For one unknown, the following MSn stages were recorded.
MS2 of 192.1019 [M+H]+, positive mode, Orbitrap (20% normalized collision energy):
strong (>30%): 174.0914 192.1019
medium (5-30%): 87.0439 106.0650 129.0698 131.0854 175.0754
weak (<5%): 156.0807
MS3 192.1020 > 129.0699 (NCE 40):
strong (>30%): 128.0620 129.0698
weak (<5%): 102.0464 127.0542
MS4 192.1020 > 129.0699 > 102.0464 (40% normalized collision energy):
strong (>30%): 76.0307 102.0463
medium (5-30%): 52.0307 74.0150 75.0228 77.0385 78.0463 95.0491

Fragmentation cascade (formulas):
C11H14NO2+ -(CH5NO2)-> C10H9+ -(C2H3)-> C8H6+
Which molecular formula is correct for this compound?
C11H13NO2
Canonical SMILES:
O=C(O)C1CCNC1c1ccccc1
